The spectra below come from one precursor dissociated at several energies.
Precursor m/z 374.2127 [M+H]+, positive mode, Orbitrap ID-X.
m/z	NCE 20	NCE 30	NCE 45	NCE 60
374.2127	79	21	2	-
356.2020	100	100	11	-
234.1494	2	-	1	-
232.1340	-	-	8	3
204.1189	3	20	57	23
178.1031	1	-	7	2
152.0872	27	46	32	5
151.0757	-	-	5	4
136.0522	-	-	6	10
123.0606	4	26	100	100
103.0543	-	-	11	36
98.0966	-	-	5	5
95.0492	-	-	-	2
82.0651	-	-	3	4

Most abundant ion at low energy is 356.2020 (C22H27FNO2+); at high energy it is 123.0606 (C8H8F+).
Fragments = 356.2020 C22H27FNO2+, 204.1189 C13H15FN+, 152.0872 C9H11FN+, 123.0606 C8H8F+, 103.0543 C8H7+
Formula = C22H28FNO3
Class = Benzene and substituted derivatives / Methoxybenzenes
Smiles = COc1cccc(C(O)C2CCN(CCc3ccc(F)cc3)CC2)c1OC
Name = Volinanserin
